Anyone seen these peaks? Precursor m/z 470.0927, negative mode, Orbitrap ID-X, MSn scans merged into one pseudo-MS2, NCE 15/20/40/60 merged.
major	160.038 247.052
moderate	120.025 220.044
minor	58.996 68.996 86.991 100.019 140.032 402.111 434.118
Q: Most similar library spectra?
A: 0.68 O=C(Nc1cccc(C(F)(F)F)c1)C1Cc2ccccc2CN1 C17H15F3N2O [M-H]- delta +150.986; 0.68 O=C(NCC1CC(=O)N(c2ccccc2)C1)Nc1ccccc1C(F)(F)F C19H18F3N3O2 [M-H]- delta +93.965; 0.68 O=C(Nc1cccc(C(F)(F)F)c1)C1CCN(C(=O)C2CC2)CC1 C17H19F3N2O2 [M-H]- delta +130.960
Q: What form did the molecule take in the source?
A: [M+Cl]-
Q: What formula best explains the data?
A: C21H20F3N3O2S
Q: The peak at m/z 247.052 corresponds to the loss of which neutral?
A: C11H10ClNO2
Q: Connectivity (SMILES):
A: S1C(=Nc2cccc(C(F)(F)F)c2)N(CC)C(=O)C1CC(=O)Nc1cccc(C)c1
